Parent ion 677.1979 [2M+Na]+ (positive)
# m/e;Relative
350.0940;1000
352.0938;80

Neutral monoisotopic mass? 327.1041
Which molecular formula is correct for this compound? C17H17N3O2S
Which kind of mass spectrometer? Bruker timsTOF Pro 2
Collision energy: 20/40/60 eV combined
Collision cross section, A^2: 258.2
